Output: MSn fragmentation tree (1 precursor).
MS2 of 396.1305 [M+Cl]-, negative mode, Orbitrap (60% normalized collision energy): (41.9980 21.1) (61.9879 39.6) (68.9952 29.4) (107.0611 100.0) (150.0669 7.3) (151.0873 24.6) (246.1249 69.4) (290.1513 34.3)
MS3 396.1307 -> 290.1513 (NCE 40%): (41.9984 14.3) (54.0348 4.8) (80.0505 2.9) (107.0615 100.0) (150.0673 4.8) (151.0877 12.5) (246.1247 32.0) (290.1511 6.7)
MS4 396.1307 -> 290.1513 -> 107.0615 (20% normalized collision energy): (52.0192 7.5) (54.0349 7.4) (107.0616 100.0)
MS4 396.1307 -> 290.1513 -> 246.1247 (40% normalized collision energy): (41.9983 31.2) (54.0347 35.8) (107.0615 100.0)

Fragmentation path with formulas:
C16H22ClF3N3O3- -(CH2ClF3)-> C15H20N3O3- -(C9H13NO3)-> C6H7N2-
C16H22ClF3N3O3- -(CH2ClF3)-> C15H20N3O3- -(C2H4O)-> C13H16N3O2-
formula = C16H22F3N3O3
smiles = n1[nH]c2c(c1C(=O)NC1CCC(O)(C(F)(F)F)CC1)CC(C)OC2C
